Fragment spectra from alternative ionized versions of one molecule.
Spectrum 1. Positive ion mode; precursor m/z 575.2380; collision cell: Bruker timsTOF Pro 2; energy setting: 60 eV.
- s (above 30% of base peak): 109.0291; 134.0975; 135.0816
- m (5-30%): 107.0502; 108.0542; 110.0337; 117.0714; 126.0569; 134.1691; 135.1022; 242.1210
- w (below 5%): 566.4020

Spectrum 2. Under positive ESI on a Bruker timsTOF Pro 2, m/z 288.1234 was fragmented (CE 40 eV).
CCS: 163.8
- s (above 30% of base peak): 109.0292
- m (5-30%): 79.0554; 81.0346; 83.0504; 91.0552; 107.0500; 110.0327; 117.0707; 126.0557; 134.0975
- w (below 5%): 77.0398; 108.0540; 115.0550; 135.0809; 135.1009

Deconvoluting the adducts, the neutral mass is 287.1154 from 575.2380 as [2M+H]+; 287.1161 from 288.1234 as [M+H]+.
Neutral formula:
C16H17NO4
Peak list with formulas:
from the [2M+H]+ precursor, 135.0816 C9H11O+, 134.0975 C9H12N+, 126.0569 C6H8NO2+, 109.0291 C6H5O2+, 107.0502 C7H7O+
Resolved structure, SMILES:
CCC(NC(=O)c1coc(C)c1)(C(=O)O)c1ccccc1
Proposed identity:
2-[(5-methylfuran-3-yl)formamido]-2-phenylbutanoic acid
